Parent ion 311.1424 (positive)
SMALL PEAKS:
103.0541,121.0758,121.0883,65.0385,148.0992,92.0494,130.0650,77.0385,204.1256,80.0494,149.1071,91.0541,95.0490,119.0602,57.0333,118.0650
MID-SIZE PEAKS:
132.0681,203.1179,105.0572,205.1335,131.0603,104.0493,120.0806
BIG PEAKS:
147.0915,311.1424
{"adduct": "[M+H]+", "neutral_mass": "310.1351", "candidate_formulas": "C15H22N2O3S (0.0 ppm), C13H24F2N2S2 (+0.7 ppm), C13H24FO5P (+1.9 ppm), C8H22N8OS2 (-2.2 ppm); 16 CHNOPSFCl formulas within 5 ppm", "formula": "C15H22N2O3S", "fragments": "205.1335 C12H17N2O+, 203.1179 C12H15N2O+, 147.0915 C9H11N2+, 132.0681 C8H8N2+, 105.0572 C7H7N+", "rdbe": "6", "smiles": "CCC(=O)N1CCCc2cc(NS(=O)(=O)C(C)C)ccc21", "instrument": "Orbitrap ID-X, MSn scans merged into one pseudo-MS2", "collision_energy": "NCE 20/30/40/60 merged"}
